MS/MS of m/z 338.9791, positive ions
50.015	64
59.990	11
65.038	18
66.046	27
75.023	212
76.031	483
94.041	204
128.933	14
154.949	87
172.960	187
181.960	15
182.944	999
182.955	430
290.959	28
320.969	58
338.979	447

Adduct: [M+H]+
Neutral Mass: 337.9725
Formula: C13H11BrN2O2S
Precursor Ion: C13H12BrN2O2S+
Fragments: 320.969 C13H10BrN2OS+, 182.944 C7H4BrO+, 154.949 C6H4Br+, 76.031 C6H4+, 75.023 C6H3+
Smiles: c12sc(NC(=O)c3ccccc3Br)nc1CCOC2
Instrument: Orbitrap ID-X, MSn scans merged into one pseudo-MS2
Collision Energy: stepped or merged NCE 20/30/40/60
